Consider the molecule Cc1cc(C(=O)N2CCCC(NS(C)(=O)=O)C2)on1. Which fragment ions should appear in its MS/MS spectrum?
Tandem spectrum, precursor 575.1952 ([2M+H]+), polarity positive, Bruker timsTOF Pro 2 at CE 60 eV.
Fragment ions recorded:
193.0980 100 C10H13N2O2+
152.0732 3 C5H14NO2S+
140.0532 3
139.0527 2
139.0492 5 C6H7N2O2+
110.0595 4 C6H8NO+
110.0254 4 C2H8NO2S+
110.0227 34 C5H4NO2+
84.0798 12 C5H10N+
82.0751 4
82.0295 20 C4H4NO+
CCS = 216.5
